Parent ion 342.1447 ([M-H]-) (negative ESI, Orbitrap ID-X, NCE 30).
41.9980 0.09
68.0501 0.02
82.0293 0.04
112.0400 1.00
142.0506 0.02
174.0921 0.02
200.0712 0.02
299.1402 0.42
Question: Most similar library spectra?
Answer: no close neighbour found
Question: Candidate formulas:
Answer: C13H30ClN3OS2 (+0.3 ppm), C14H25F3NO3P (-1.3 ppm), C18H21N3O4 (-3.6 ppm), C9H23FN7O4P (-3.9 ppm); 26 CHNOPSFCl formulas within 5 ppm
Question: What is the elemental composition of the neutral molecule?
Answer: C18H21N3O4
Question: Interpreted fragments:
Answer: 41.9980 CNO-
Question: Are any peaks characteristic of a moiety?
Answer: 41.9980 = cyanate
Question: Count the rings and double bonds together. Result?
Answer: 10
Question: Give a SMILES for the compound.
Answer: C1CCCc2ccc(C(=O)NCc3cn(CCO)c(=O)[nH]c3=O)cc21
